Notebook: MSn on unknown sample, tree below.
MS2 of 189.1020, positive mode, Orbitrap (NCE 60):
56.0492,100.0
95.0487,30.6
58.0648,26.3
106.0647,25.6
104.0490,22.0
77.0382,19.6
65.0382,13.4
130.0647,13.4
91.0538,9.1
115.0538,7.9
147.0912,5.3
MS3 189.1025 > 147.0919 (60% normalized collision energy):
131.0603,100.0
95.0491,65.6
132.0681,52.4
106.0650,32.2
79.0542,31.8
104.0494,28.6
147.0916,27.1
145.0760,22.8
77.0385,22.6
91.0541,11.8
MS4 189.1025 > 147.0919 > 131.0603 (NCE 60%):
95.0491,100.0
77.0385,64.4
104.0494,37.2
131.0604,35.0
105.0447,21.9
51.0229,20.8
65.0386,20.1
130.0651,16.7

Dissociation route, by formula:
C11H13N2O+ -(C2H2O)-> C9H11N2+ -(CH4)-> C8H7N2+
Adduct	[M+H]+
Formula	C11H12N2O
Class	Pyrazoles
Smiles	c1c(C)n(C)n(-c2ccccc2)c1=O
Name	antipyrine
